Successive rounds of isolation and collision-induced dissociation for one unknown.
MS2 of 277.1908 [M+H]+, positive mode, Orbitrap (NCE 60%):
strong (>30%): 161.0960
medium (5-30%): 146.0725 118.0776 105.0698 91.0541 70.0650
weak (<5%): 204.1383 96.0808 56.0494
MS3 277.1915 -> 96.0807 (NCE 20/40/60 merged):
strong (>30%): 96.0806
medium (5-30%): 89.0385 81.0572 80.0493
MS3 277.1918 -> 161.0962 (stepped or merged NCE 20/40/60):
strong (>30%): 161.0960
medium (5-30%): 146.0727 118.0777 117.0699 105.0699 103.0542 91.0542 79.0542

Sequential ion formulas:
C16H25N2O2+ -(C5H12N2O)-> C11H13O+
{"formula": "C16H24N2O2", "smiles": "CC(C)(C)c1ccc(C(=O)N2CCNCC(O)C2)cc1"}
